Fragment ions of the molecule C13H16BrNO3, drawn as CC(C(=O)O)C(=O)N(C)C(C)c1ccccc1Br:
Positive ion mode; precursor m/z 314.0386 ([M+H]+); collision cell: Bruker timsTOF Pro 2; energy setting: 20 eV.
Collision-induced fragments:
major (>30%): 182.9806 114.0554 132.0659
minor (<5%): 104.0627 314.0387
